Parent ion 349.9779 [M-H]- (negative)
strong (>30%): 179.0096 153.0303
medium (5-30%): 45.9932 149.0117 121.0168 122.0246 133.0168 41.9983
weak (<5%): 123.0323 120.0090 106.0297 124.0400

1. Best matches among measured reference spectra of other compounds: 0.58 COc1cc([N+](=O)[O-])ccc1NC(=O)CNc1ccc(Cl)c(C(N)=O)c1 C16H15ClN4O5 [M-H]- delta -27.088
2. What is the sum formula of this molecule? C13H10BrN3O4
3. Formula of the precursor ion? C13H9BrN3O4-
4. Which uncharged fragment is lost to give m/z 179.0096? C6H6BrN
5. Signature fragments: 41.9983 = cyanate
6. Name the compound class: Nitrophenols
7. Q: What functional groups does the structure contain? phenol; nitro; urea; benzene ring; aryl bromide
8. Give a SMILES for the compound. O=C(Nc1ccc([N+](=O)[O-])cc1O)Nc1ccccc1Br
9. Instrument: Orbitrap ID-X, MSn scans merged into one pseudo-MS2
10. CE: merged NCE 15/20/40/60
